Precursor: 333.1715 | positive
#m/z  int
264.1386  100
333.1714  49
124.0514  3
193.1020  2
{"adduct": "[M+H]+", "formula": "C20H20N4O", "fragments": "264.1386 C18H18NO+", "groups": "amide, benzene ring", "smiles": "O=C(CCn1cncn1)N1Cc2ccccc2C(c2ccccc2)C1", "instrument": "Bruker timsTOF Pro 2", "collision_energy": "20 eV", "ccs": "179.4"}
